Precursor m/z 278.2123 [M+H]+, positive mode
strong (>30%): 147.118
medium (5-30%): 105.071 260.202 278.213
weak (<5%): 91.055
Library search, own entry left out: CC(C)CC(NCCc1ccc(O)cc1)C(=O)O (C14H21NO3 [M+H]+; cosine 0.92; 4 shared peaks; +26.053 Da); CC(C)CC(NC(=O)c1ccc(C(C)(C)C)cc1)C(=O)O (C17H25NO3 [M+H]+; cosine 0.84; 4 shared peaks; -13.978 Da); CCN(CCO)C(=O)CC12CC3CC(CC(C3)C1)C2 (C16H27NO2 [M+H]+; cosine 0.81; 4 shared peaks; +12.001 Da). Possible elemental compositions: C10H27N7S (+0.6 ppm), C17H27NO2 (+3.0 ppm), C12H28ClN5 (+6.1 ppm); 6 CHNOPSFCl formulas within 10 ppm. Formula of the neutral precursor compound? C17H27NO2. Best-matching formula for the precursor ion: C17H28NO2+. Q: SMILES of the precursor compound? CC(C)Cc1ccc(CNCC2(O)CCOCC2)cc1. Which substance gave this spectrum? 4-[({[4-(2-methylpropyl)phenyl]methyl}amino)methyl]oxan-4-ol. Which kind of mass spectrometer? Bruker timsTOF Pro 2. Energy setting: 20 eV. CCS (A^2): 177.6.
